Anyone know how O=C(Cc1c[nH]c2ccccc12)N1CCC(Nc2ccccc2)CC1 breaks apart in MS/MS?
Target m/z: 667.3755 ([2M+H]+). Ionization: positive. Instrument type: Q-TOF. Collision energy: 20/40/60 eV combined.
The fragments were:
intense: 334.192 | moderate: 241.134 / 199.088 / 130.065 / 84.081 | faint: 177.140
